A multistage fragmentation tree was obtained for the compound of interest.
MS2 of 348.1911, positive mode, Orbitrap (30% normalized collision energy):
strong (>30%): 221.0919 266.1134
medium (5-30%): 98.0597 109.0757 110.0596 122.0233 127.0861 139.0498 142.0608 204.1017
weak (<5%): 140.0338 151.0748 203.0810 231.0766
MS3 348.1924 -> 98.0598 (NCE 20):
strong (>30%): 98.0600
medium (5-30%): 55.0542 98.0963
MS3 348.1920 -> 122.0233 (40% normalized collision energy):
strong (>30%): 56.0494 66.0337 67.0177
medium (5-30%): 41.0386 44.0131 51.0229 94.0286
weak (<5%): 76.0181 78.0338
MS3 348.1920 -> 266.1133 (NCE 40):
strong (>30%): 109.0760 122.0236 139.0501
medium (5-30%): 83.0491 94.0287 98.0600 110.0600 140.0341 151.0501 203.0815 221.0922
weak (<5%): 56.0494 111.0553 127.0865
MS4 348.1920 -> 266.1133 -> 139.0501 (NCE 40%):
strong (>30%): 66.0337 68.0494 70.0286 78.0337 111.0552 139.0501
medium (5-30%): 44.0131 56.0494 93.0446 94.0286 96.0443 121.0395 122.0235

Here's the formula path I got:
C18H26N3O4+ -(C13H18N2O3)-> C5H8NO+
C18H26N3O4+ -(C12H22N2O2)-> C6H4NO2+
C18H26N3O4+ -(C6H10)-> C12H16N3O4+ -(C6H9NO2)-> C6H7N2O2+
Q: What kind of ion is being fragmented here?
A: [M+H]+
Q: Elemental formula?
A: C18H25N3O4
Q: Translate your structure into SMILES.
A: NC(=O)C1(O)CCN(C(=O)c2ccnc(OC3CCCCC3)c2)CC1
